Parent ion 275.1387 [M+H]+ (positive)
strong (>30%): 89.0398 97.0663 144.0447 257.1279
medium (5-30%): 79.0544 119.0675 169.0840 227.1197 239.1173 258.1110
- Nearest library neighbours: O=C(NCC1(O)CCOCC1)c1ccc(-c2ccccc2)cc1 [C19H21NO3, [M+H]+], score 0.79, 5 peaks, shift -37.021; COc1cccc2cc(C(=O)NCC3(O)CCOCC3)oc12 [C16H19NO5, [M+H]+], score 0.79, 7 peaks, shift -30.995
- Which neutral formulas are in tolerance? C15H18N2O3 (-1.2 ppm), C10H21F3N2OS (-4.5 ppm), C12H19FN2O4 (-5.3 ppm); 19 CHNOPSFCl formulas within 10 ppm
- What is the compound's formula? C15H18N2O3
- Exercise: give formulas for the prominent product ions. 258.1110 C15H16NO3+, 257.1279 C15H17N2O2+, 239.1173 C15H15N2O+, 144.0447 C9H6NO+, 97.0663 C6H9O+, 79.0544 C6H7+
- Losses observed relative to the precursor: H3N (ammonia) to 258.1110, H2O (water) to 257.1279, H4O2 (two waters) to 239.1173
- Detected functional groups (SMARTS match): amide; alcohol; benzene ring; indole
- Translate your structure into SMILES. O=C(NCC1(O)CCOCC1)c1cc2ccccc2[nH]1
- Can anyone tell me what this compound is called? N-[(4-hydroxyoxan-4-yl)methyl]-1H-indole-2-carboxamide
- Instrument: Bruker timsTOF Pro 2
- Energy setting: 20/40/60 eV combined
- CCS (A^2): 163.9
